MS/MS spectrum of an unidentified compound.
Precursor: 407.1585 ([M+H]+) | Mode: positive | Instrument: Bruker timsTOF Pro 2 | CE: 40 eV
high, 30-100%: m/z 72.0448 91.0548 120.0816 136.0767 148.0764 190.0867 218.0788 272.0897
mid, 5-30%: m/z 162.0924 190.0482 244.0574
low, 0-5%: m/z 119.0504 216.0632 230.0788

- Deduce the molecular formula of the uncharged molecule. C21H21F3N2O3
- Propose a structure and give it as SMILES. C1Cc2cc(OC(F)(F)F)ccc2N(C(=O)CCNC(=O)Cc2ccccc2)C1
